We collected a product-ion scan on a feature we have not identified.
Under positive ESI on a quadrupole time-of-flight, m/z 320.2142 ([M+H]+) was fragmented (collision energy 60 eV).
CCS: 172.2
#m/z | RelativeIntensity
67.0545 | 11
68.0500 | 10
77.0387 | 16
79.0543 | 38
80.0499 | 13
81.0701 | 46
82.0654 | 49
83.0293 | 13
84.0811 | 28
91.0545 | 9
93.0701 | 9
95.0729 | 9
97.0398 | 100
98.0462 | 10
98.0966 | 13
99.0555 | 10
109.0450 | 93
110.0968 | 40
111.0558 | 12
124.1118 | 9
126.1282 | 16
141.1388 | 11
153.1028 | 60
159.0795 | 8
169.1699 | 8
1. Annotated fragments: 153.1028 C8H13N2O+; 110.0968 C7H12N+; 109.0450 C7H6F+; 97.0398 C4H5N2O+; 84.0811 C5H10N+; 82.0654 C5H8N+; 81.0701 C6H9+; 79.0543 C6H7+
2. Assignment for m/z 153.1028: C8H13N2O+
3. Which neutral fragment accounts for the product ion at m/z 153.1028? C10H14FN
4. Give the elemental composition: C18H26FN3O
5. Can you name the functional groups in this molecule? tertiary amine; urea; benzene ring; pyrrolidine; aryl fluoride
6. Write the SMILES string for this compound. CC(C)N1C2CCC1CN(C(=O)NCc1cccc(F)c1)CC2
